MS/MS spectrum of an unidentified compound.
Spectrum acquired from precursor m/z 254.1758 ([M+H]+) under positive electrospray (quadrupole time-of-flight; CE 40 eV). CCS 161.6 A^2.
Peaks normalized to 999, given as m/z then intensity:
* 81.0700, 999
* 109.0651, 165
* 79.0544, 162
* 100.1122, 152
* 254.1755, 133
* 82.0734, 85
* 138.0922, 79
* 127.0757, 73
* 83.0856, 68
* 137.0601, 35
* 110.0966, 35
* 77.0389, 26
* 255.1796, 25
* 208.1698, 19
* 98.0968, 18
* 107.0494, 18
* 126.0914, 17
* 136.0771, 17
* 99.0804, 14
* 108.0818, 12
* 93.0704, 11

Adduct [M+H]+ -> M = 254.1758 - 1.0073 = 253.1685 Da
Considering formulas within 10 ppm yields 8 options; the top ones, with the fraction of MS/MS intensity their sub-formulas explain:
C14H23NO3 +2.9 ppm, 93%
C12H20FN5 -6.9 ppm, 72%
C7H20FN7O2 +9.0 ppm, 16%
Annotation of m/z 138.0922 as C8H12NO+ requires C14H23NO3; C12H20FN5 cannot supply it.
Given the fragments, C14H23NO3 is the most plausible formula (+2.9 ppm; RDBE 4).
Given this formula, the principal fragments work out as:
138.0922 C8H12NO+, loss of C6H12O2
127.0757 C7H11O2+, loss of C7H13NO
109.0651 C7H9O+, loss of C7H15NO2
100.1122 C6H14N+, loss of C8H10O3
83.0856 C6H11+, loss of C8H13NO3
81.0700 C6H9+, loss of C8H15NO3
79.0544 C6H7+, loss of C8H17NO3
This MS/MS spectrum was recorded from CC1CC(C)N(C(=O)C2CCC(C(=O)O)CC2)C1, which has the formula C14H23NO3.
